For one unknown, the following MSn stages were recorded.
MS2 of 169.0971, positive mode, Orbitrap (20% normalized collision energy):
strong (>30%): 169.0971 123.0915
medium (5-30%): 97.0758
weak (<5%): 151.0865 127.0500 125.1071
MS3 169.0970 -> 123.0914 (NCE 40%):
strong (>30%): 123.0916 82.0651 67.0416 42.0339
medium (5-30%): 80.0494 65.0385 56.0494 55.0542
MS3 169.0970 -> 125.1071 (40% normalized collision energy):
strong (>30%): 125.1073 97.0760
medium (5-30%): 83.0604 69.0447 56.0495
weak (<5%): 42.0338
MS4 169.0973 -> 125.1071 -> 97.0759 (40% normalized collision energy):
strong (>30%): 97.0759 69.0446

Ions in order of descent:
C8H13N2O2+ -(CH2O2)-> C7H11N2+
C8H13N2O2+ -(CO2)-> C7H13N2+ -(C2H4)-> C5H9N2+
ADDUCT: [M+H]+
FORMULA: C8H12N2O2
SMILES: Cc1n[nH]c(C)c1C(C)C(=O)O
